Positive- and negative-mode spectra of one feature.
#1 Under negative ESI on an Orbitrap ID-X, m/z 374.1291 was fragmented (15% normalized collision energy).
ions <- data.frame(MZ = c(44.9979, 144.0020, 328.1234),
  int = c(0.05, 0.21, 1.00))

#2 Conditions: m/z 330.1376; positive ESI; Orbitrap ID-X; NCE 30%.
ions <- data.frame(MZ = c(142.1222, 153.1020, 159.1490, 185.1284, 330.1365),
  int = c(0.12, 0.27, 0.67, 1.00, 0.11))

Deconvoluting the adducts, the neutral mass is 329.1309 from 374.1291 as [M+HCOO]-; 329.1303 from 330.1376 as [M+H]+.
Formula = C15H21ClFN3O2
Fragments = from the [M+HCOO]- precursor, 328.1234 C15H20ClFN3O2-, 144.0020 C6H4ClFN-
Smiles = COCCN1CCC(CNC(=O)Nc2ccc(F)c(Cl)c2)C1
